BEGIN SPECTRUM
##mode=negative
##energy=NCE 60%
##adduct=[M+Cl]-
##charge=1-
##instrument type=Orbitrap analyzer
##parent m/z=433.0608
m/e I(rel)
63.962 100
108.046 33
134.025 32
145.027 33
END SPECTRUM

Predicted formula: C18H17F3N2O3S
List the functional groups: amide, aniline nitrogen, sulfonamide, benzene ring, trifluoromethyl
SMILES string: O=C(Nc1ccc(N2CCCCS2(=O)=O)cc1)c1ccccc1C(F)(F)F
